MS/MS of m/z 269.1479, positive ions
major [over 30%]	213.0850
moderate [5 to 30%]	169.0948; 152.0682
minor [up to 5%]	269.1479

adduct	[M+H]+
formula	C11H19F3N2O2
precursor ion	C11H20F3N2O2+
neutral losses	C4H8 (butene) to 213.0850; C5H8O2 (a Boc group, as isobutene + CO2) to 169.0948
smiles	CC(C)(C)OC(=O)NC1CNCC(C(F)(F)F)C1
instrument	Orbitrap ID-X
collision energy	NCE 15
